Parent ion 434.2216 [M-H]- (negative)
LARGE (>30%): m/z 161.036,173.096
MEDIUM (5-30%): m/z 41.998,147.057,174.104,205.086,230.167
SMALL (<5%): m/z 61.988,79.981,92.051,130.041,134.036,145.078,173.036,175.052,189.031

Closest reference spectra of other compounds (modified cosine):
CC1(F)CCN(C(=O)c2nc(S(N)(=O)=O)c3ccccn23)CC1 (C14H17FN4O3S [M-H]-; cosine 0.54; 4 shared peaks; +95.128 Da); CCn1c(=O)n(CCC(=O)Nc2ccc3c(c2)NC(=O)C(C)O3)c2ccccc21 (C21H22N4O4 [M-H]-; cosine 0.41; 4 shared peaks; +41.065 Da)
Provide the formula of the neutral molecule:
C24H29N5O3
Which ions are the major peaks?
230.167 C14H20N3-; 174.104 C10H12N3-; 161.036 C8H5N2O2-
Resolved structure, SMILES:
CC(C)(C)n1nc(C)c2c(C(=O)Nc3ccc4c(c3)OCC(=O)N4C)cc(C(C)C)nc21
Which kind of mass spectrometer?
Orbitrap ID-X
CE:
60% (normalized)
